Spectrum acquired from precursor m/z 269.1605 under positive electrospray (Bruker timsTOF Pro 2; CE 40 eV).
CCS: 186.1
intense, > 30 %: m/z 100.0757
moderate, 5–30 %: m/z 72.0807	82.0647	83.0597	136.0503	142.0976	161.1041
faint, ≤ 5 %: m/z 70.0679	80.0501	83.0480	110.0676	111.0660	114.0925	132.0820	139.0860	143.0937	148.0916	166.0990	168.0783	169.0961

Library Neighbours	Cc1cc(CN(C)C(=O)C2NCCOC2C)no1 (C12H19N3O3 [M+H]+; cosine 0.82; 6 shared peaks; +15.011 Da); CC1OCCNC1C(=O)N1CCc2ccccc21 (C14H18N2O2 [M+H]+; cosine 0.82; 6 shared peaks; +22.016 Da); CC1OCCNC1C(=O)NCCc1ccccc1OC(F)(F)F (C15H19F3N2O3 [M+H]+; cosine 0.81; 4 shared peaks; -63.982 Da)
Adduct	[M+H]+
Neutral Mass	268.1535
Candidate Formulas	C12H20N4O3 (-1.2 ppm), C11H24O7 (+3.8 ppm), C9H21FN4O4 (-5.4 ppm), C10H25N2O4P (-7.3 ppm), C10H19F3N4O (+7.9 ppm); 11 CHNOPSFCl formulas within 10 ppm
Formula	C12H20N4O3
Fragments	142.0976 C6H12N3O+; 100.0757 C5H10NO+; 83.0597 C4H7N2+; 82.0647 C5H8N+; 72.0807 C4H10N+
Smiles	COCCn1cc(NC(=O)C2NCCOC2C)cn1
Name	(2R,3S)-N-[1-(2-methoxyethyl)-1H-pyrazol-4-yl]-2-methylmorpholine-3-carboxamide
